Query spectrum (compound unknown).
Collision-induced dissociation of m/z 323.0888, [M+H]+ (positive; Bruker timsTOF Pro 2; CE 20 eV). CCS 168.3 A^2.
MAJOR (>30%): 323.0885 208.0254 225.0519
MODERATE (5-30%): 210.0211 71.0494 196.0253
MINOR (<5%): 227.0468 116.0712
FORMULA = C15H18N2O2S2
SMILES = Cc1nc(-c2ccc(CCNC(=O)C3CCCO3)s2)cs1
